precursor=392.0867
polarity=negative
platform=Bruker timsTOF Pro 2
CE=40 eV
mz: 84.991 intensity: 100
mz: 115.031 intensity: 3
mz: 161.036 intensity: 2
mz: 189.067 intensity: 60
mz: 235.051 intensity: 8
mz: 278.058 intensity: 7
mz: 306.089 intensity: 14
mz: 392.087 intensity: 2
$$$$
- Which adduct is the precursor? [M-H]-
- Formulas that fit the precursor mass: C18H14F3N3O4 (+0.9 ppm), C10H18F3N5O6S (+2.5 ppm), C14H21F5NO2PS (-2.8 ppm), C14H18F2N3O6P (+9.8 ppm); 164 CHNOPSFCl formulas within 10 ppm
- MolecularFormula: C18H14F3N3O4
- Which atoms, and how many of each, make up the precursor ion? C18H13F3N3O4-
- Label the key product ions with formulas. 278.058 C15H8N3O3-, 189.067 C10H9N2O2-, 84.991 CF3O-
- Predicted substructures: amide, benzene ring, pyrimidine, trifluoromethyl
- Annotation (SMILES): CCn1c(=O)[nH]c2cc(C(=O)Nc3ccccc3OC(F)(F)F)ccc2c1=O
- Structure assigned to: 3-ethyl-2,4-dioxo-N-[2-(trifluoromethoxy)phenyl]-1,2,3,4-tetrahydroquinazoline-7-carboxamide
